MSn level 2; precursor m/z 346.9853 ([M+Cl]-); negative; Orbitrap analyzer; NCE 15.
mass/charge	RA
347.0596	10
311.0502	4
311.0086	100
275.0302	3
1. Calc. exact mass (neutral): 312.0158
2. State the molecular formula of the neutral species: C13H13ClN2OS2
3. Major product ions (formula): 311.0086 C13H12ClN2OS2-
4. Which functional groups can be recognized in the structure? amide; thiophene; aryl chloride
5. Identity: N'-[(5-chloro-2-thienyl)methylene]-4-ethyl-5-methyl-3-thiophenecarbohydrazide
6. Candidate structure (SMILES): CCc1c(C(=O)NN=Cc2ccc(Cl)s2)csc1C
